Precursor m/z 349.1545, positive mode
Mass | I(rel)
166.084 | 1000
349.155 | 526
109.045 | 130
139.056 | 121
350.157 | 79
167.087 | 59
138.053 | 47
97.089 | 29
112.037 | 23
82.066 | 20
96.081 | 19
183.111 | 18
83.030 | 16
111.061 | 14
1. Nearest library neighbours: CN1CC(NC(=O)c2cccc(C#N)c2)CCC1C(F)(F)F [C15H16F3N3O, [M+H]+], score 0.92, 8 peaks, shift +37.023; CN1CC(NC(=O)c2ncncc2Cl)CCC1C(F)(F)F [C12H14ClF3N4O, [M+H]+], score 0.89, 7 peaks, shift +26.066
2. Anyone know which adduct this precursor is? [M+H]+
3. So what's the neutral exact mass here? 348.1461
4. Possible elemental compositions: C12H22FN6O3P (-0.8 ppm), C9H20F4N8S (+1.3 ppm), C16H20F4N2O2 (+3.3 ppm), C16H29ClN2S2 (+3.3 ppm); 67 CHNOPSFCl formulas within 10 ppm
5. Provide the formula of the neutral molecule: C16H20F4N2O2
6. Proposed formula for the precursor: C16H21F4N2O2+
7. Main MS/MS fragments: 166.084 C7H11F3N+; 139.056 C8H8FO+; 109.045 C7H6F+
8. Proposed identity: 2-(5-fluoro-2-methoxyphenyl)-N-[1-methyl-6-(trifluoromethyl)piperidin-3-yl]acetamide
9. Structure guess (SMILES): C1(C(F)(F)F)CCC(NC(=O)Cc2cc(F)ccc2OC)CN1C
10. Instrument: Bruker timsTOF Pro 2
11. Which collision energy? 20/40/60 eV combined
